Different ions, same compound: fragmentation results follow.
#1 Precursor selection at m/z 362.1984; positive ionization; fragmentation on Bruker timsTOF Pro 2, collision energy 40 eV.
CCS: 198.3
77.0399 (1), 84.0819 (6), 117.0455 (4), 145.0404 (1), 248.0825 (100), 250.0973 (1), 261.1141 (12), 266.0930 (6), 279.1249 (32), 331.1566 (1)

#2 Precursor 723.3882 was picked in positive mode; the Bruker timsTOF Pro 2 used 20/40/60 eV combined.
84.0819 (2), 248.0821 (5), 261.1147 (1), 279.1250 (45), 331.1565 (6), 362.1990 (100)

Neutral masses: 361.1911 from 362.1984 as [M+H]+, 361.1905 from 723.3882 as [2M+H]+.
Question: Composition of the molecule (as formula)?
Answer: C21H23N5O
Question: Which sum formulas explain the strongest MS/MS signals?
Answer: from the [2M+H]+ precursor, 362.1990 C21H24N5O+, 331.1565 C20H19N4O+, 279.1250 C16H15N4O+, 248.0821 C15H10N3O+
Question: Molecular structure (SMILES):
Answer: CN(C(=O)c1nc(-c2ccccc2)n(-c2ccccc2)n1)C1CCNCC1
